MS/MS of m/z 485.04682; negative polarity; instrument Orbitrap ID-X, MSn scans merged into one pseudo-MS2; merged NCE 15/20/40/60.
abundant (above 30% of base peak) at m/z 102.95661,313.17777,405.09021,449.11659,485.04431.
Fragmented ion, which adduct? [M+Cl]-. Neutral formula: C20H14F4N4O2S.
